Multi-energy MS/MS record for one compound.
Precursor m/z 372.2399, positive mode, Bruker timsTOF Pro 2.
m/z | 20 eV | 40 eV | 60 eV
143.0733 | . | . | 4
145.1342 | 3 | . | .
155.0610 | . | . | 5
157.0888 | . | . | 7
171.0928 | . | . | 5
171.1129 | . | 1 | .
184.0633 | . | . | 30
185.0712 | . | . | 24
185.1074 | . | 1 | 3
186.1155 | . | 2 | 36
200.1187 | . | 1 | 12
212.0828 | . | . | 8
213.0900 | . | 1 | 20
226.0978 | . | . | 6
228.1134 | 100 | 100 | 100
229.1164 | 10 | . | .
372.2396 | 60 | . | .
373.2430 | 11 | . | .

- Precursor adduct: [M+H]+
- Label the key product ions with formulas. 228.1134 C13H14N3O+, 200.1187 C12H14N3+, 186.1155 C12H14N2+, 185.0712 C11H9N2O+
- what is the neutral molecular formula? C20H29N5O2
- Which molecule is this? 2-[(dimethylamino)methyl]-N-{[2-(dimethylamino)quinolin-4-yl]methyl}morpholine-4-carboxamide
- Which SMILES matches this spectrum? CN(C)CC1CN(C(=O)NCc2cc(N(C)C)nc3ccccc23)CCO1
